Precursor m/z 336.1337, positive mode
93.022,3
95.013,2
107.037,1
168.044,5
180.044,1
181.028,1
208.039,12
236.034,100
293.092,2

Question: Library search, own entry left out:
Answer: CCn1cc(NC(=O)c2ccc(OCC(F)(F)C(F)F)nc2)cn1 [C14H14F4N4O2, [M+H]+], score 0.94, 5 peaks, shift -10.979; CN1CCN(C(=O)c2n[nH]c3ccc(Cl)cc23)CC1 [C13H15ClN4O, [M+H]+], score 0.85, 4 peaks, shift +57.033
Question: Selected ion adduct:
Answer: [M+H]+
Question: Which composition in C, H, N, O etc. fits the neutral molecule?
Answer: C14H17F4N3O2
Question: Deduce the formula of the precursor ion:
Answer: C14H18F4N3O2+
Question: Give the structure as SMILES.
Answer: CN1CCN(C(=O)c2ccc(OCC(F)(F)C(F)F)nc2)CC1
Question: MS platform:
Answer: Bruker timsTOF Pro 2
Question: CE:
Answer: 40 eV
Question: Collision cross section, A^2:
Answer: 183.8
